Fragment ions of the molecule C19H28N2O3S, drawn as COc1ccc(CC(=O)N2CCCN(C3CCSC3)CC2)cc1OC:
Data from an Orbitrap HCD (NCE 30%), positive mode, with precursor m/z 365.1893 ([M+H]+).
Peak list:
strong (>30%): 87.0259 [C4H7S+] 101.1068 [C5H13N2+] 187.1259 [C9H19N2S+] 236.1281 [C13H18NO3+] 279.1705 [C15H23N2O3+] 365.1894 [C19H29N2O3S+]
medium (5-30%): 130.0679 [C6H12NS+] 151.0750 [C9H11O2+]
